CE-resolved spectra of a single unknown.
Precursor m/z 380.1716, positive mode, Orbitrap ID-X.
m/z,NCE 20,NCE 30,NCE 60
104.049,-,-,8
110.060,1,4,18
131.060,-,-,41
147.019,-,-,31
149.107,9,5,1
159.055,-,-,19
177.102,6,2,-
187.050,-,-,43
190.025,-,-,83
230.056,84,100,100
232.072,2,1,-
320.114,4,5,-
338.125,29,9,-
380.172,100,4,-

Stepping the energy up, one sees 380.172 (C20H22N5O3+) lose its lead to 230.056 (C11H8N3O3+).
Which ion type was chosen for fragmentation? [M+H]+
Annotate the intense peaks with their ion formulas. 338.125 C17H16N5O3+, 230.056 C11H8N3O3+, 190.025 C8H4N3O3+, 187.050 C10H7N2O2+, 159.055 C9H7N2O+, 147.019 C7H3N2O2+, 131.060 C8H7N2+
What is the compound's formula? C20H21N5O3
Give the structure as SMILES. CC(C)N(Cc1ccccn1)C(=O)c1cnc2c(c1)c(=O)[nH]c(=O)n2C1CC1
